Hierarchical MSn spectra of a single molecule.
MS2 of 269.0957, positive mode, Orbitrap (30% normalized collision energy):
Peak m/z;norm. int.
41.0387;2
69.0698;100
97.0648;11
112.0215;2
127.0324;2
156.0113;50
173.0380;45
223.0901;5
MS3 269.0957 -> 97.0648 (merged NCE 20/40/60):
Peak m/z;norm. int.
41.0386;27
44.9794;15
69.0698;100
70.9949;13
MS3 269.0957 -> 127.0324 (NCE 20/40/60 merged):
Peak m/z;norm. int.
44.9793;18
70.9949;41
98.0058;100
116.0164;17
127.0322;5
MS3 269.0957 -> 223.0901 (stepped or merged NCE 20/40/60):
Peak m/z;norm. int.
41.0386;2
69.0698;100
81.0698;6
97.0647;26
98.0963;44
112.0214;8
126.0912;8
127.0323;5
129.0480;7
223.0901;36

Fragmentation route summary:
C12H17N2O3S+ -(C6H8N2O2S)-> C6H9O+
C12H17N2O3S+ -(C7H10O3)-> C5H7N2S+
C12H17N2O3S+ -(CH2O2)-> C11H15N2OS+
{"adduct": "[M+H]+", "formula": "C12H16N2O3S", "smiles": "O=C(O)Cc1csc(CNC(=O)C2CCCC2)n1"}
